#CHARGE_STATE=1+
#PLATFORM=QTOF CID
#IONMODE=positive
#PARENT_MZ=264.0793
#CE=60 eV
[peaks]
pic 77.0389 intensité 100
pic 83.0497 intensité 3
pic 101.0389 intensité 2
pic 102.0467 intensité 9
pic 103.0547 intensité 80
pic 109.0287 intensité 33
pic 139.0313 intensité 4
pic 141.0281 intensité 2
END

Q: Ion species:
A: [M+H]+
Q: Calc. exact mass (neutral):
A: 263.0713
Q: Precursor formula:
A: C14H15ClNO2+
Q: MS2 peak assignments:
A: 139.0313 C8H8Cl+, 109.0287 C6H5O2+, 103.0547 C8H7+, 102.0467 C8H6+, 77.0389 C6H5+
Q: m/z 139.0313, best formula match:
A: C8H8Cl+
Q: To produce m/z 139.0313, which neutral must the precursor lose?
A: C6H7NO2
Q: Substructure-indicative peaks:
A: 77.0389 = phenyl
Q: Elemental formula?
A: C14H14ClNO2
Q: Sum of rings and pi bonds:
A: 8
Q: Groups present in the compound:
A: amide, benzene ring, furan, aryl chloride
Q: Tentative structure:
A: Cc1occc1C(=O)NC(C)c1cccc(Cl)c1
